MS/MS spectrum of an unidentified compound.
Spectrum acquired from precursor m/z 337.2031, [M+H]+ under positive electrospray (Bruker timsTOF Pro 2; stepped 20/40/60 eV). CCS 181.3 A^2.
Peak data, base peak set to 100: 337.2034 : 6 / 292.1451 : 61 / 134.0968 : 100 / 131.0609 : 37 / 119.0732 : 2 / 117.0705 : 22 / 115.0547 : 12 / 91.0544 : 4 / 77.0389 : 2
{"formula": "C20H24N4O", "name": "N-[1-(dimethylamino)-1-phenylpropan-2-yl]-2-(1H-indazol-6-yl)acetamide", "smiles": "CC(NC(=O)Cc1ccc2cn[nH]c2c1)C(c1ccccc1)N(C)C"}
